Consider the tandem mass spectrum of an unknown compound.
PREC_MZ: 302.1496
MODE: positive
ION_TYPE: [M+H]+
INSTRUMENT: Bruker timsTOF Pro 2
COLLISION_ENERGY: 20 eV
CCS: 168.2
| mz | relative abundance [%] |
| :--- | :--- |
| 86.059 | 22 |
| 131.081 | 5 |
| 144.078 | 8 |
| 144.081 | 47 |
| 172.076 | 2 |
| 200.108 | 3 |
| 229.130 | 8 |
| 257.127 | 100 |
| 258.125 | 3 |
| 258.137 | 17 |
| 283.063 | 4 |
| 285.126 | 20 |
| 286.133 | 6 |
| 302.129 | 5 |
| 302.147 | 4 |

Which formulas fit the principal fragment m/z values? 285.126 C16H17N2O3+; 258.137 C15H18N2O2+; 257.127 C15H17N2O2+; 144.081 C10H10N+; 86.059 C4H8NO+
What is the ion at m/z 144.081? C10H10N+
Chemical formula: C16H19N3O3
Groups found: amide; benzene ring; indole
Known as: 3-[2-(6-methyl-1H-indol-3-yl)acetamido]oxolane-3-carboxamide
What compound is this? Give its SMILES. O=C(Cc1c[nH]c2cc(C)ccc12)NC1(C(N)=O)CCOC1
